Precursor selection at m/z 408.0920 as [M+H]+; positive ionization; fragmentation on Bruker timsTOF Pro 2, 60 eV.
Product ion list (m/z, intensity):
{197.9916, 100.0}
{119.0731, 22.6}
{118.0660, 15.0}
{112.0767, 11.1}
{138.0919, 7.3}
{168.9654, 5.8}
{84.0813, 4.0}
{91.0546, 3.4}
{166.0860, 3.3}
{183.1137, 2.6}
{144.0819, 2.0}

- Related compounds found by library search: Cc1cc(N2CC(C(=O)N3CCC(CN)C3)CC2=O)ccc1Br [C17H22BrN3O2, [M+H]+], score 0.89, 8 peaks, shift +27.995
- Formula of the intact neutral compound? C18H22BrN3O3
- Main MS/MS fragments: 197.9916 C8H9BrN+, 168.9654 C7H6Br+, 138.0919 C8H12NO+, 119.0731 C8H9N+, 118.0660 C8H8N+, 112.0767 C6H10NO+, 91.0546 C7H7+, 84.0813 C5H10N+
- Connectivity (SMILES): C(N)(=O)C1CCN(C(=O)C2CC(=O)N(c3ccc(Br)c(C)c3)C2)CC1
